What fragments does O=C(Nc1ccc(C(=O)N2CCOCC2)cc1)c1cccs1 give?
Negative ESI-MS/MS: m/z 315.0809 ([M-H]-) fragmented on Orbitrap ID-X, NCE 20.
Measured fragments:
Intense (over 30%) at m/z 315.080 [C16H15N2O3S-].
Moderate (5 to 30%) at m/z 82.996 [C4H3S-].
Faint (up to 5%) at m/z 162.019.
